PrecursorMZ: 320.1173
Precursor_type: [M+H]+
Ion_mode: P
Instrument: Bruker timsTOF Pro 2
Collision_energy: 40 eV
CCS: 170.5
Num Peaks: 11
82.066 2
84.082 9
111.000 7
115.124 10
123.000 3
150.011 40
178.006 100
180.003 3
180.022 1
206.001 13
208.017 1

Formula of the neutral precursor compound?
C16H18ClN3O2
What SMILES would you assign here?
CNCC1CCN(C(=O)c2conc2-c2ccc(Cl)cc2)C1
